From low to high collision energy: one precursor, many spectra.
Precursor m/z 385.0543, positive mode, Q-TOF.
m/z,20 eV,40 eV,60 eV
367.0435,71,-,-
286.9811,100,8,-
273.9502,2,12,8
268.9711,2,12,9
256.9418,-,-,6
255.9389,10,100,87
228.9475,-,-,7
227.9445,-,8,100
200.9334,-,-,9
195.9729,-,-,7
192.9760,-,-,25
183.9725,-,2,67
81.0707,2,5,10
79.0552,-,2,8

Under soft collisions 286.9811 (C11H9Cl2N2OS+) leads; under hard collisions 227.9445 (C9H4Cl2NS+) leads.
Q: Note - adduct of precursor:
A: [M+H]+
Q: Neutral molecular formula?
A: C17H18Cl2N2O2S
Q: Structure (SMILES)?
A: CN(CC1(O)CCCC1)C(=O)c1csc(-c2ccc(Cl)c(Cl)c2)n1
